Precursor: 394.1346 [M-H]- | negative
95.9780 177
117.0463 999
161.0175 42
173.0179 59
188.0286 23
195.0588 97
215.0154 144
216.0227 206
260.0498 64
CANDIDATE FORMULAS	C20H21N5O2S (+0.7 ppm), C13H21F3N7O2P (-7.0 ppm), C17H22ClF4N3O (+7.9 ppm), C15H18F5N5O2 (+9.6 ppm); 130 CHNOPSFCl formulas within 10 ppm
FORMULA	C20H21N5O2S
FRAGMENTS	260.0498 C12H10N3O2S-, 216.0227 C10H6N3OS-, 173.0179 C9H5N2S-, 117.0463 C7H5N2-
SMILES	CSc1cnn(-c2ccccc2)c1NC(=O)c1ccc(C(=O)N(C)C)nc1C
NAME	N2,N2,6-trimethyl-N5-[4-(methylsulfanyl)-1-phenyl-1H-pyrazol-5-yl]pyridine-2,5-dicarboxamide
INSTRUMENT	Bruker timsTOF Pro 2
COLLISION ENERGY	60 eV
CCS	199.8
